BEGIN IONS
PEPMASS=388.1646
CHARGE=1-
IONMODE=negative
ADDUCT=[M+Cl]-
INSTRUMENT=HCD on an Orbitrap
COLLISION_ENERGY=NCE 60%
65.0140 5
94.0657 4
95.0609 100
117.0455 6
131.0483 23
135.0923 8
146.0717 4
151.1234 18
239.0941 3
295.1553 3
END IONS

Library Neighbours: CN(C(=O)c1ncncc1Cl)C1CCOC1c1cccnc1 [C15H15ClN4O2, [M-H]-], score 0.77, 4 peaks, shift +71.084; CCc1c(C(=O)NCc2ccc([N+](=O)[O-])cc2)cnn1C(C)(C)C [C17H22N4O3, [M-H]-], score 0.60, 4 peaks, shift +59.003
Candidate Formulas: C17H27N3O5 (+0.4 ppm), C18H31N3S2 (-2.1 ppm), C12H28ClN7O3 (+2.8 ppm), C18H23N7O (-3.4 ppm), C10H24FN9O4 (+4.7 ppm); 19 CHNOPSFCl formulas within 5 ppm
Formula: C18H23N7O
Fragments: 151.1234 C9H15N2-, 146.0717 C8H8N3-, 135.0923 C8H11N2-, 95.0609 C5H7N2-, 94.0657 C6H8N-
Name: 1-tert-butyl-5-ethyl-N-[3-(1-methyl-1H-1,2,3,4-tetrazol-5-yl)phenyl]-1H-pyrazole-4-carboxamide
Smiles: CCc1c(C(=O)Nc2cccc(-c3nnnn3C)c2)cnn1C(C)(C)C
